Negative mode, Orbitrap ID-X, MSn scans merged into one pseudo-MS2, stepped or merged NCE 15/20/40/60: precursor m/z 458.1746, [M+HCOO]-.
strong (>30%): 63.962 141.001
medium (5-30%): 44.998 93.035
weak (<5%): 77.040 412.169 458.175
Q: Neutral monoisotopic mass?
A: 413.1773
Q: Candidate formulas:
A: C17H27F4N3O2S (+0.9 ppm), C22H27N3O3S (-2.2 ppm), C22H24F5NO (-3.4 ppm), C16H33Cl2N5OS (-4.6 ppm); 61 CHNOPSFCl formulas within 5 ppm
Q: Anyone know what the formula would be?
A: C22H27N3O3S
Q: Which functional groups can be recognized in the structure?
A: aniline nitrogen, sulfonamide, urea, benzene ring
Q: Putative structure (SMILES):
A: O=C(Nc1ccc2c(c1)CCCN2S(=O)(=O)c1ccccc1)NC1CCCCC1
